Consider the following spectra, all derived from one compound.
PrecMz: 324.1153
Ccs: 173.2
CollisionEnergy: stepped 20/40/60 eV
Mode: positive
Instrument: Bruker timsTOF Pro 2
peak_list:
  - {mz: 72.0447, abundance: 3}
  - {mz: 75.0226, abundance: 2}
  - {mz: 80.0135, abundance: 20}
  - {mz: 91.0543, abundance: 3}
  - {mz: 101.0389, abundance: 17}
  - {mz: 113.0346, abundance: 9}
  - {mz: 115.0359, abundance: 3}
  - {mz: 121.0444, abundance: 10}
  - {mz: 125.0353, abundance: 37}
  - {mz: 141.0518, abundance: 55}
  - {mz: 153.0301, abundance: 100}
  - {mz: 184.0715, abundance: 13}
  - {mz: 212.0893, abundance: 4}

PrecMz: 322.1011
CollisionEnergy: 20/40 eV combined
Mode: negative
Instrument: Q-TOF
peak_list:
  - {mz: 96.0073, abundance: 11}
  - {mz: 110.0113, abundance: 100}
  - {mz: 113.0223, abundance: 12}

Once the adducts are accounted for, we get 323.1080 from 324.1153 as [M+H]+; 323.1084 from 322.1011 as [M-H]-.
Composition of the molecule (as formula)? C15H15F2N3O3
What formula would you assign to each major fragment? from the [M+H]+ precursor, 184.0715 C7H10N3O3+, 153.0301 C6H5N2O3+, 141.0518 C8H7F2+, 121.0444 C8H6F+, 101.0389 C8H5+
Which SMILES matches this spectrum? CC(c1ccc(F)c(F)c1)N(C)C(=O)Cn1[nH]c(=O)ccc1=O
